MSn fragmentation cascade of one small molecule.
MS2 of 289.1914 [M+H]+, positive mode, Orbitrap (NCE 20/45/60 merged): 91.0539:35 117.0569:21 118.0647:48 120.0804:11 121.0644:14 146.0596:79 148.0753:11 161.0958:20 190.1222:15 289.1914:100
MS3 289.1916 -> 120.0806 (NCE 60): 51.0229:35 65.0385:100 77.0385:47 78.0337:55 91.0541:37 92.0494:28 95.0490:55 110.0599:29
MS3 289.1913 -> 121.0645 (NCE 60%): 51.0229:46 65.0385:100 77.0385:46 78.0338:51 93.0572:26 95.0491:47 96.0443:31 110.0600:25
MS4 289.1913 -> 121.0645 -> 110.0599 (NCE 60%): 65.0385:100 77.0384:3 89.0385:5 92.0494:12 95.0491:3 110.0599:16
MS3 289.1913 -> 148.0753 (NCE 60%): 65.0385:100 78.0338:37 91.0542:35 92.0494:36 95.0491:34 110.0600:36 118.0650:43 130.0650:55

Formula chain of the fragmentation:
C17H25N2O2+ -(C9H15NO2)-> C8H10N+
C17H25N2O2+ -(C9H16N2O)-> C8H9O+
C17H25N2O2+ -(C8H15NO)-> C9H10NO+
Formula	C17H24N2O2
Smiles	CCCC1(CO)CCN(C(=O)c2cccnc2C2CC2)C1
Name	[1-(2-cyclopropylpyridine-3-carbonyl)-3-propylpyrrolidin-3-yl]methanol
